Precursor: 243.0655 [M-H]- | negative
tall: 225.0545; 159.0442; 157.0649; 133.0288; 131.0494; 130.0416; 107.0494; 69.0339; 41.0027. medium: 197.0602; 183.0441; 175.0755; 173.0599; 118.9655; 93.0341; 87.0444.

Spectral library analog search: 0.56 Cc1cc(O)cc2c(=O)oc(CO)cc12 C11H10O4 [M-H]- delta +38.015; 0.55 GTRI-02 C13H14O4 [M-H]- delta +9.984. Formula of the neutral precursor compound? C14H12O4. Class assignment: Phenylpropanoids and polyketides / Stilbenes. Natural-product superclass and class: Shikimates and Phenylpropanoids; Stilbenoids; Monomeric stilbenes. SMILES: Oc1cc(O)cc(C=Cc2c(O)cccc2O)c1. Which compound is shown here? Gnetol. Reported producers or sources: Gnetum ula, Gnetum montanum, Gnetum klossii, Gnetum hainanense, among others. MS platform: Orbitrap ID-X. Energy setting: NCE 60.
